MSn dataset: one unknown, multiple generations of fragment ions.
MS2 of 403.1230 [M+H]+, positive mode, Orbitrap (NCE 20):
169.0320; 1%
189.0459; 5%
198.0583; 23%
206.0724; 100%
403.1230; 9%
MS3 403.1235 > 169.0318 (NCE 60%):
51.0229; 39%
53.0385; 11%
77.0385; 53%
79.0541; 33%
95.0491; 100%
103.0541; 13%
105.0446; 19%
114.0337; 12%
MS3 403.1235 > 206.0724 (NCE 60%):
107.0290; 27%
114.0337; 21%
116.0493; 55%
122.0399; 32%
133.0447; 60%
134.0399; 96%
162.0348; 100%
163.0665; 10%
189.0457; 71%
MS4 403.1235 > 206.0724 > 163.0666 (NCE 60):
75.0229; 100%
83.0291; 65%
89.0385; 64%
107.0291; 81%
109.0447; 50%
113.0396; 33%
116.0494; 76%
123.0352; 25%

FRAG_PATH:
C19H20FN4O3S+ -(C11H11FN4O)-> C8H9O2S+
C19H20FN4O3S+ -(C9H11NO2S)-> C10H9FN3O+ -(CHNO)-> C9H8FN2+
- Which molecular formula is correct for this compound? C19H19FN4O3S
- Please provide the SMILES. CNS(=O)(=O)c1cccc(C(C)NC(=O)c2cn[nH]c2-c2ccccc2F)c1
